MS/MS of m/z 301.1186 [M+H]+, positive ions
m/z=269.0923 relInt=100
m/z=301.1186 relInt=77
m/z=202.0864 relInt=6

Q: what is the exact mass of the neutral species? 300.1110. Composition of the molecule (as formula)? C16H16N2O4. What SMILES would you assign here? COC(=O)C1=C(N)OC2=C(C(=O)CCC2)C1c1cccnc1. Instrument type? Orbitrap ID-X. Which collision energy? NCE 20%.
